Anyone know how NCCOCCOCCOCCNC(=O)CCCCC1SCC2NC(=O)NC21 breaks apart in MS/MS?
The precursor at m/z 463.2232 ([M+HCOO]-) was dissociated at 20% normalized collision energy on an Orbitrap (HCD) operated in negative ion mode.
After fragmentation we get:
44.9978 30
371.2288 20
417.2168 100
